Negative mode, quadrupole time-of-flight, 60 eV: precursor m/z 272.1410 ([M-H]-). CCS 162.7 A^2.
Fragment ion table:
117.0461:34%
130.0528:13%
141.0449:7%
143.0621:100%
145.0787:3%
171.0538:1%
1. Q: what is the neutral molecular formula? C15H19N3O2
2. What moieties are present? amide; alcohol; benzene ring; piperidine; imidazole
3. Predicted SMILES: O=C(CCc1nc2ccccc2[nH]1)N1CCCC(O)C1
